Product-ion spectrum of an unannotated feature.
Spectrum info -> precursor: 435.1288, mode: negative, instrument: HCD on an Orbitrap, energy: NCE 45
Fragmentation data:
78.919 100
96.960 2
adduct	[M-H]-
formula	C21H29BrN2O3
smiles	C(C(C)C)N1CC(C(=O)NCC2(c3ccc(Br)cc3)CCOCC2)CC1=O
